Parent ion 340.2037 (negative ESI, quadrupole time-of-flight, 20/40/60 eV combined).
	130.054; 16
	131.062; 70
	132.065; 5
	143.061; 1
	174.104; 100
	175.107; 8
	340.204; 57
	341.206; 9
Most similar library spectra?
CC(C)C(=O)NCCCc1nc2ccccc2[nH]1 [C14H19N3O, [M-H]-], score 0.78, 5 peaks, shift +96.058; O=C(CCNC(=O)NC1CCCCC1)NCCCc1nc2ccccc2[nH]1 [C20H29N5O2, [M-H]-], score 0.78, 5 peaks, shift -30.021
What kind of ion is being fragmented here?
[M-H]-
What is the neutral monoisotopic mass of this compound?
341.2103
Q: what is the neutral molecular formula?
C20H27N3O2
2D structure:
CN(CCc1nc2ccccc2[nH]1)C(=O)C1CCOC2(CCCC2)C1
